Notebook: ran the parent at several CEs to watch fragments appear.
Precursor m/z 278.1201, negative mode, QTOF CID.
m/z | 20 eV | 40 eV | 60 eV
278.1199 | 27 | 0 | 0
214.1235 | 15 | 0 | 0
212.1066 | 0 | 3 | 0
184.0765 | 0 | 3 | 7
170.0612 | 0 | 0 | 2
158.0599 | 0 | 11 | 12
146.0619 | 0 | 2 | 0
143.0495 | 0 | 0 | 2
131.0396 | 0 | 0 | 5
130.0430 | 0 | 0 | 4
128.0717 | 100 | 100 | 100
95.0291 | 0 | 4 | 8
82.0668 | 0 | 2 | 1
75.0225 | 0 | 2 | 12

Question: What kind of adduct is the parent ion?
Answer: [M-H]-
Question: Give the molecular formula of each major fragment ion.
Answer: 214.1235 C14H16NO-, 158.0599 C10H8NO-, 128.0717 C6H10NO2-, 75.0225 C6H3-
Question: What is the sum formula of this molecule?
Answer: C15H18FNO3
Question: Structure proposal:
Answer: CC(C(=O)N1CCCCC1C(=O)O)c1ccccc1F
